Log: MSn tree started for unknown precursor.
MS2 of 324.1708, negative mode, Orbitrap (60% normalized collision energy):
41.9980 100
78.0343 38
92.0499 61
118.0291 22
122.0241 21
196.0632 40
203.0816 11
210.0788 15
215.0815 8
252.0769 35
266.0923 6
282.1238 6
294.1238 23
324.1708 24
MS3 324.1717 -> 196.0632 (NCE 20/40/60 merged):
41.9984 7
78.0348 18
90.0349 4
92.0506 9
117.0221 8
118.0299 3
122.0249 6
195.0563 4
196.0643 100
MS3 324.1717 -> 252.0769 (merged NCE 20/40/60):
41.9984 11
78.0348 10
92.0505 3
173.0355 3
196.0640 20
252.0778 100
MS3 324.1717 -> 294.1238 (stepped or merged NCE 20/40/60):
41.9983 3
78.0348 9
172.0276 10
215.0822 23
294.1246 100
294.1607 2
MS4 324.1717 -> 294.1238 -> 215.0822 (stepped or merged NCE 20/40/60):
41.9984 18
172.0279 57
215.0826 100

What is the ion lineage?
C19H22N3O2- -(C7H14NO)-> C12H8N2O-
C19H22N3O2- -(C5H12)-> C14H10N3O2-
C19H22N3O2- -(C2H6)-> C17H16N3O2- -(C5H5N)-> C12H11N2O2-
1. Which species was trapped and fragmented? [M-H]-
2. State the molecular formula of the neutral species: C19H23N3O2
3. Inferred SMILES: CCCN(CCC)C(=O)c1ccc(NC(=O)c2ccncc2)cc1
